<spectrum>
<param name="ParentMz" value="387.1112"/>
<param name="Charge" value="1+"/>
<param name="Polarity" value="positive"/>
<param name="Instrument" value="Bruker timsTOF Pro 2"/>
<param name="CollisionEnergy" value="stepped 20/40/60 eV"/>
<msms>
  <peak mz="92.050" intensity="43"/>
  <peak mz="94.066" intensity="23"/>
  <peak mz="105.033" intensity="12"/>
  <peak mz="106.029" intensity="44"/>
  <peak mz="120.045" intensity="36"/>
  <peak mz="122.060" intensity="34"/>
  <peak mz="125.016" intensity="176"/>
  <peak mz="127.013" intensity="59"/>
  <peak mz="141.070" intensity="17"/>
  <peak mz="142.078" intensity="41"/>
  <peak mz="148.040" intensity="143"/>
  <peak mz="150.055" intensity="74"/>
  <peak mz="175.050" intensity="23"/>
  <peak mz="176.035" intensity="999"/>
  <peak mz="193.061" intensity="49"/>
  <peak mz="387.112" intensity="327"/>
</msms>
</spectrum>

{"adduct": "[M+H]+", "neutral_mass": "386.1033", "precursor_ion": "C20H20ClN2O4+", "fragments": "176.035 C9H6NO3+, 148.040 C8H6NO2+, 125.016 C7H6Cl+", "diagnostic_ions": "125.016 = chlorobenzyl", "formula": "C20H19ClN2O4", "rdbe": "12", "groups": "amide; lactam; benzene ring; aryl chloride", "smiles": "C(=O)(NC1(Cc2ccc(Cl)cc2)CCOC1)c1ccc2c(c1)OCC(=O)N2", "name": "N-{3-[(4-chlorophenyl)methyl]oxolan-3-yl}-3-oxo-3,4-dihydro-2H-1,4-benzoxazine-7-carboxamide"}
